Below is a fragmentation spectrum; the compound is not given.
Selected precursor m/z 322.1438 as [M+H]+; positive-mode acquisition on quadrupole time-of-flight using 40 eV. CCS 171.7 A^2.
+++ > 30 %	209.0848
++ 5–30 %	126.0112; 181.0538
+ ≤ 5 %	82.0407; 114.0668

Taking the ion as [M+H]+, the neutral mass is 322.1438 - 1.0073 = 321.1365 Da.
Formula: C15H20ClN5O, +2.8 ppm, RDBE 8 (one of 40 candidates at 10 ppm).
Peak-by-peak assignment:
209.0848 C11H14ClN2+, loss of C4H7N3O
181.0538 C9H10ClN2+, loss of C6H11N3O
126.0112 C6H5ClN+, loss of C9H16N4O
Verdict: COCc1n[nH]c(C2CCCCN2Cc2ccncc2Cl)n1 (formula C15H20ClN5O).
